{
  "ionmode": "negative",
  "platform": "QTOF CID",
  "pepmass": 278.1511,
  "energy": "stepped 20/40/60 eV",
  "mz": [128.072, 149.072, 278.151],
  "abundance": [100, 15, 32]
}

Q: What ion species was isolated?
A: [M-H]-
Q: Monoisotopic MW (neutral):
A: 279.1583
Q: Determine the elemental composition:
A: C14H21N3O3
Q: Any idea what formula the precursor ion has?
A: C14H20N3O3-
Q: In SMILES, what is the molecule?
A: Cc1nn(C)cc1CCC(=O)N1CCCCC1C(=O)O
